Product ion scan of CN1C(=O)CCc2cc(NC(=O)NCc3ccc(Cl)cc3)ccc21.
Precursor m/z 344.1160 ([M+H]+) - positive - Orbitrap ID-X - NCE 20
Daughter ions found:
HIGH, over 30%	125.0152 344.1159
MID, 5 to 30%	177.1023 203.0815
LOW, up to 5%	219.1004
